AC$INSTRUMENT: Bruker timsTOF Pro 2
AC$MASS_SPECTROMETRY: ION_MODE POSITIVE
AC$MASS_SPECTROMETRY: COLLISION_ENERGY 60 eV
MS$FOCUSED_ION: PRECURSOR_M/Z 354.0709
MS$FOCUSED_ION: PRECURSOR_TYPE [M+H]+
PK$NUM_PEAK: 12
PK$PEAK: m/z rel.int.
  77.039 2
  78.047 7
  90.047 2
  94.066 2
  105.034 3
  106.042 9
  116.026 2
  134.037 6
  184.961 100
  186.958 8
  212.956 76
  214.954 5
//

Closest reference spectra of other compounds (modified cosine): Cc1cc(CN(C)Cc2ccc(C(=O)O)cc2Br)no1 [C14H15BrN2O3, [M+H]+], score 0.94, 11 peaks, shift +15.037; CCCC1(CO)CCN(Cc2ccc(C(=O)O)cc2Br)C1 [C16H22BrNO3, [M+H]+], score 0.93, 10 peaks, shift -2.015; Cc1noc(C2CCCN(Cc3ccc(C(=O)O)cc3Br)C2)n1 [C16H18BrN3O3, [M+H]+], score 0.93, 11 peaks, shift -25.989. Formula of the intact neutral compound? C16H20BrNO3. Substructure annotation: carboxylic acid; alcohol; tertiary amine; benzene ring; piperidine; pyrrolidine; aryl bromide. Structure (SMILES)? CC1C(O)CC2CCC1N2Cc1ccc(C(=O)O)cc1Br. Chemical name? 3-bromo-4-({3-hydroxy-2-methyl-8-azabicyclo[3.2.1]octan-8-yl}methyl)benzoic acid.
